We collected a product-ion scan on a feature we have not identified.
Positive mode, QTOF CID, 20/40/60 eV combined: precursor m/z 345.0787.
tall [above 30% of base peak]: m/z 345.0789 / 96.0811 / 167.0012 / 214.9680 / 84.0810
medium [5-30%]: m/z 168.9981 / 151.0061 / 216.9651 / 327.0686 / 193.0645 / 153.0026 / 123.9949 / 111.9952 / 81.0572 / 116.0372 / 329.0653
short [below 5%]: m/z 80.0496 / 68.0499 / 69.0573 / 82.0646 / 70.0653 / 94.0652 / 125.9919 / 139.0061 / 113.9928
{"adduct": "[M+H]+", "formula": "C13H17ClN4O3S", "rdbe": "7", "groups": "alcohol; tertiary amine; sulfonamide; pyridine; pyrrolidine; aryl chloride", "smiles": "CN1CCC(O)(CNS(=O)(=O)c2c[nH]c3ncc(Cl)cc23)C1"}
